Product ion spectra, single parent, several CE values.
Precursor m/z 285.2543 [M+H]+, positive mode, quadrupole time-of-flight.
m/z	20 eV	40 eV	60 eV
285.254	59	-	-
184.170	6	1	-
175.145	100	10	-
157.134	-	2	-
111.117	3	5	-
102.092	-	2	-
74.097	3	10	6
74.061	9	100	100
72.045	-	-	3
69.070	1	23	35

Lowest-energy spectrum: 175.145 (C8H19N2O2+) on top. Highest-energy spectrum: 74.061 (C3H8NO+) on top.
- Which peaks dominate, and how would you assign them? 175.145 C8H19N2O2+; 74.061 C3H8NO+; 69.070 C5H9+
- Formula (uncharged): C16H32N2O2
- SMILES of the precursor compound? N(CC(C)C)C(=O)CN(CCO)C(C)C1CCCCC1
